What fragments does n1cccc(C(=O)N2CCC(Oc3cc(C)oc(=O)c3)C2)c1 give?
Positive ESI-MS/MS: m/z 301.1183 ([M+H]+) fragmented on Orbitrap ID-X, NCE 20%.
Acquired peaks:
106.0284 ... 1.00 "C6H4NO+" | 127.0387 ... 0.24 "C6H7O3+" | 175.0865 ... 0.92 "C10H11N2O+" | 301.1185 ... 0.60 "C16H17N2O4+"
